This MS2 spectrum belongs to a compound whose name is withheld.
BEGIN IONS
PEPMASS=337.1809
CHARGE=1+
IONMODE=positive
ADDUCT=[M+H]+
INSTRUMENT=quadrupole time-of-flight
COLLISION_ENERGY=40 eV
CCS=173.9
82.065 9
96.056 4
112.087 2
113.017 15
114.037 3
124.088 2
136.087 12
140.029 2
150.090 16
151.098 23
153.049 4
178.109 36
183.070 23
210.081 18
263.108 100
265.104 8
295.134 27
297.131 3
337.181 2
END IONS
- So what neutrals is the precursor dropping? C3H6 (propene) to 295.134
- Molecular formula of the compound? C15H24N6OS
- Substructure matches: methoxy, aniline nitrogen, piperidine
- In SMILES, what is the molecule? O(C)CCc1nsc(N2CCC(c3nncn3C(C)C)CC2)n1
